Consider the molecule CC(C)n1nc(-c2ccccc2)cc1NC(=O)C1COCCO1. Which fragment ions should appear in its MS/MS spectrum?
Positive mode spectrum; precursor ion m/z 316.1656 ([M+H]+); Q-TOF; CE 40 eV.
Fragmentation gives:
SMALL PEAKS [≤ 5 %]: 143.0611 [C9H7N2+]
MID-SIZE PEAKS [5–30 %]: 87.0445 [C4H7O2+] 170.0720 [C10H8N3+] 184.0875 [C11H10N3+] 186.0670 [C10H8N3O+] 212.0826 [C12H10N3O+] 274.1192 [C14H16N3O3+]
BIG PEAKS [> 30 %]: 160.0872 [C9H10N3+]
